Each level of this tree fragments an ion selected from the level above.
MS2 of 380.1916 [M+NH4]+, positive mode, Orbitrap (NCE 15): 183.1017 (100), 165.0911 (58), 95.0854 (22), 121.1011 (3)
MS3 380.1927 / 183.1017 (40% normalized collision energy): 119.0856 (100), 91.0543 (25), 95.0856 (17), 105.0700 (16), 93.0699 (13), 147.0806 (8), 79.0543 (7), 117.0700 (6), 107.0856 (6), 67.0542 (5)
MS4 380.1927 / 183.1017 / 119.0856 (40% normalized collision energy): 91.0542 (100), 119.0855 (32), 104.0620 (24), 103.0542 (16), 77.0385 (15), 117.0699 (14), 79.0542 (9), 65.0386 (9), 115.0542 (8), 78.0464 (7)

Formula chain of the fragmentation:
C16H30NO9+, minus C6H15NO6 gives C10H15O3+, minus CH4O3 gives C9H11+
{"formula": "C16H26O9", "class": "Prenol lipids / Terpene glycosides", "smiles": "CC1=C(COC2OC(CO)C(O)C(O)C2O)C(C(CO)C(=O)O)CC1"}
